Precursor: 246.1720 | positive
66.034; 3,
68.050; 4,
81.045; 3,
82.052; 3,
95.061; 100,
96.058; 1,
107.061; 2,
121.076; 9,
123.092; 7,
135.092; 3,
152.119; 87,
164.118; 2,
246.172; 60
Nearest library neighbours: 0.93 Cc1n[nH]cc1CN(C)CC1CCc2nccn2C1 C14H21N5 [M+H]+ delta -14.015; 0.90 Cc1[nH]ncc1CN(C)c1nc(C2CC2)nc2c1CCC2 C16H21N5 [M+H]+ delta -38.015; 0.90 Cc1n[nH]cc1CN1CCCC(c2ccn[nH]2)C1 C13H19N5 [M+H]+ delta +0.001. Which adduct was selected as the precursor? [M+H]+. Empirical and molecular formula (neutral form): C13H19N5. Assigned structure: Cc1n[nH]cc1CNCC1CCc2nccn2C1. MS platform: Bruker timsTOF Pro 2. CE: stepped 20/40/60 eV. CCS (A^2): 155.3.
